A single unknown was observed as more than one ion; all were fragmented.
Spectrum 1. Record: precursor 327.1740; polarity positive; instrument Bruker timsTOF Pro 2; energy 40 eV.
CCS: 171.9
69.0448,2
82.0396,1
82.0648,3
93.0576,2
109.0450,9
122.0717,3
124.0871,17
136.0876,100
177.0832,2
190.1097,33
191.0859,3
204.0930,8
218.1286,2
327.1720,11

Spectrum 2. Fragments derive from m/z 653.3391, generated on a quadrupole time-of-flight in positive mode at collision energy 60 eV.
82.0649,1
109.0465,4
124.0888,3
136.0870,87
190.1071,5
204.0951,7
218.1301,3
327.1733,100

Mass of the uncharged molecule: 326.1667 from 327.1740 as [M+H]+; 326.1659 from 653.3391 as [2M+H]+.
1. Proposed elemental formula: C17H19FN6
2. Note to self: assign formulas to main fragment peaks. from the [2M+H]+ precursor, 327.1733 C17H20FN6+, 204.0951 C11H11FN3+, 190.1071 C9H12N5+, 136.0870 C7H10N3+, 109.0465 C7H6F+
3. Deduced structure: Fc1cccc(CNc2cnn(Cc3nnc4n3CCCC4)c2)c1
